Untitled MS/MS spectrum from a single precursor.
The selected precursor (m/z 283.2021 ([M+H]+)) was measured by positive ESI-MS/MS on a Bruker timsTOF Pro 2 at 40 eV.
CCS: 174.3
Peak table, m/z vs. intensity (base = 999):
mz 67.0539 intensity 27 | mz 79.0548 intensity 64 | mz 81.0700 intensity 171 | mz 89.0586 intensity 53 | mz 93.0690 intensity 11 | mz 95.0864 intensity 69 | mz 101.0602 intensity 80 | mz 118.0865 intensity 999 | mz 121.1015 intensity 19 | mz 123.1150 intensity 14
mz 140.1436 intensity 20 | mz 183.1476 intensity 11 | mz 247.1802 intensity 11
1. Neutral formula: C15H26N2O3
2. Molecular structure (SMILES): O=C(NCCC1CC2CCC1C2)NCC1COCCO1
